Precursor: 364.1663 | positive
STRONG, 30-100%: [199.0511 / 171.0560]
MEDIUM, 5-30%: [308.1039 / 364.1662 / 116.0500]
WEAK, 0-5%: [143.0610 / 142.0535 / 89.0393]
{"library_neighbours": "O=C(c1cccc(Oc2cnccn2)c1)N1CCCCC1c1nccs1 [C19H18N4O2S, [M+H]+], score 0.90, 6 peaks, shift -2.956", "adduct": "[M+H]+", "neutral_mass": "363.1583", "formula": "C21H21N3O3", "smiles": "CC(C)(C)c1ccc(O)c(NC(=O)c2cccc(Oc3cnccn3)c2)c1", "instrument": "Bruker timsTOF Pro 2", "collision_energy": "20/40/60 eV combined", "ccs": "198.0"}
